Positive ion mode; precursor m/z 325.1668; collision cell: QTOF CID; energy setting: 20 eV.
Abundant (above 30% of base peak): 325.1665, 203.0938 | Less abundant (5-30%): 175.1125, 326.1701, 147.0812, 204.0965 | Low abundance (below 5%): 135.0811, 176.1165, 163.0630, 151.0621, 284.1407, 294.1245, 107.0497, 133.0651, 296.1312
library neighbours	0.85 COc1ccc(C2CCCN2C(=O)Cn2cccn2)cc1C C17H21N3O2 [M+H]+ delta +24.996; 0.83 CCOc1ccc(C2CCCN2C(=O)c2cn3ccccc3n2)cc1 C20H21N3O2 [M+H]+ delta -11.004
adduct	[M+H]+
formula	C18H20N4O2
fragments	203.0938 C10H11N4O+, 175.1125 C12H15O+, 147.0812 C10H11O+
smiles	c1cc(OCC)ccc1C1CCCN1c1ncnc2onc(C)c12
